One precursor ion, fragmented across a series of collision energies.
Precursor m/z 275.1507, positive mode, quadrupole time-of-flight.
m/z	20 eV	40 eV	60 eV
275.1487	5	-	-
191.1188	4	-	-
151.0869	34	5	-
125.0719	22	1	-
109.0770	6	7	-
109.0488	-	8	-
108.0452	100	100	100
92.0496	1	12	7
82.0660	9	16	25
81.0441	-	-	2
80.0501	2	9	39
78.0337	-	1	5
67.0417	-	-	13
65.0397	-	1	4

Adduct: [M+H]+
Fragments: 151.0869 C8H11N2O+; 125.0719 C6H9N2O+; 108.0452 C6H6NO+; 92.0496 C6H6N+; 82.0660 C5H8N+; 80.0501 C5H6N+; 67.0417 C4H5N+
Formula: C14H18N4O2
Smiles: Cc1nc(C(C)(NC(=O)c2c[nH]cc2C)C2CC2)no1
